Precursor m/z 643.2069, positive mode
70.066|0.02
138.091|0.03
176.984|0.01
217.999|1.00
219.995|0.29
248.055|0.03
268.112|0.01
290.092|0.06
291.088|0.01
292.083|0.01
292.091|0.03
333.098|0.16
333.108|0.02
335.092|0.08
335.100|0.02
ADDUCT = [2M+Na]+
FORMULA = C15H19ClN2O3
NAME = 4-chloro-10-(3-hydroxypropyl)-5,9-dimethyl-8-oxa-10,12-diazatricyclo[7.3.1.0,2,7]trideca-2(7),3,5-trien-11-one
SMILES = Cc1cc2c(cc1Cl)C1CC(C)(O2)N(CCCO)C(=O)N1
INSTRUMENT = Bruker timsTOF Pro 2
COLLISION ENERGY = 60 eV
CCS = 234.7
